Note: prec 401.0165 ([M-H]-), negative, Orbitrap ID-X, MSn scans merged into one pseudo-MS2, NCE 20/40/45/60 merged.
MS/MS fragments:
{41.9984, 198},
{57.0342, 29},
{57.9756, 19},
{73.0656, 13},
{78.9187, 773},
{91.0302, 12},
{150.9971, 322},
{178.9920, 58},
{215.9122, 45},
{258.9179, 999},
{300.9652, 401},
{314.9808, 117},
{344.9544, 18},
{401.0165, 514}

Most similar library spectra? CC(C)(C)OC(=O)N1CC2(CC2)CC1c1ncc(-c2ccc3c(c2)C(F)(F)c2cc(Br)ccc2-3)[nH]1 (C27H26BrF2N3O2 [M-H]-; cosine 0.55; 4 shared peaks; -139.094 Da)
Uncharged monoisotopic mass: 402.0249
What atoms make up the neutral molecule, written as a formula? C15H19BrN2O4S
Proposed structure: Cc1c(Br)sc2[nH]c(=O)n(C(C)(C)C(=O)OC(C)(C)C)c(=O)c12
